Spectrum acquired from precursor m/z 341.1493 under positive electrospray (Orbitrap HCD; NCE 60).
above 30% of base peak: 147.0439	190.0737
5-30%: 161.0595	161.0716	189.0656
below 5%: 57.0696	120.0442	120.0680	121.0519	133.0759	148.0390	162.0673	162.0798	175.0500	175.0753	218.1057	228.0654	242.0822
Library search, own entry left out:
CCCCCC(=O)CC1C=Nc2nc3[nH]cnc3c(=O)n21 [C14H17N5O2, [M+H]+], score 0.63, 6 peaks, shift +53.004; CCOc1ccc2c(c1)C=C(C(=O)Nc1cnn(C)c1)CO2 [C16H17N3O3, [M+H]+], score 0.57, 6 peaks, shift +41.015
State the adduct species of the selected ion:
[M+H]+
Molecular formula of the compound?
C19H20N2O4
Precursor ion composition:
C19H21N2O4+
Label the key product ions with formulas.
218.1057 C12H14N2O2+; 190.0737 C10H10N2O2+; 189.0656 C10H9N2O2+; 175.0500 C9H7N2O2+; 161.0716 C9H9N2O+
Q: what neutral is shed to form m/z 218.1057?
C7H7O2
Q: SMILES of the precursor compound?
CCOc1ccc(-c2n[nH]c(C)c2Oc2cccc(OC)c2)c(O)c1
